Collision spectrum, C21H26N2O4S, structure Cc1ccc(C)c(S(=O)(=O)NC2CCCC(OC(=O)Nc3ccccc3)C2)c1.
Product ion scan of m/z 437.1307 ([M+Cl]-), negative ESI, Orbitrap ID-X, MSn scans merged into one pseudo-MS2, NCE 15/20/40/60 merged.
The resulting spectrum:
over 30%: 184.0436 [C8H10NO2S-], 282.1166 [C14H20NO3S-] | 5 to 30%: 78.9733 [HNO2S-], 120.0819 [C8H10N-], 79.9811 [H2NO2S-], 61.9705 [NOS-], 63.9623 [O2S-]
